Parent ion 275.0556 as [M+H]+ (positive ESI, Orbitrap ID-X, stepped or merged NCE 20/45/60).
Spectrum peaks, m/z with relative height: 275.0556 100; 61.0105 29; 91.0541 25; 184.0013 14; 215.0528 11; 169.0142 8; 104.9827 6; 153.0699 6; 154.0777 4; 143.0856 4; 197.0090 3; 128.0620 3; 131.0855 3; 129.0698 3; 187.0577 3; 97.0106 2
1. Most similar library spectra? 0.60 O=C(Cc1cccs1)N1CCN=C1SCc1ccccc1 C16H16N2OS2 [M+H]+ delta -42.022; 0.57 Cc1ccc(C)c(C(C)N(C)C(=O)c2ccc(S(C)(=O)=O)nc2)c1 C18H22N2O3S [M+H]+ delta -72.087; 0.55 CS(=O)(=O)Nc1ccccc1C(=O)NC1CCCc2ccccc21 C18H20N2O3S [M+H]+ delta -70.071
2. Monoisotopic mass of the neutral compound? 274.0486
3. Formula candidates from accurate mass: C15H14OS2 (-1.0 ppm), C10H6F4N4O (+2.0 ppm), C8H11F4N2O2P (-4.0 ppm); 21 CHNOPSFCl formulas within 5 ppm
4. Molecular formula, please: C15H14OS2
5. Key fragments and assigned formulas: 184.0013 C8H8OS2+, 91.0541 C7H7+, 61.0105 C2H5S+
6. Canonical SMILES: S1CCSC1=C1CCC(=Cc2ccccc2)C1=O
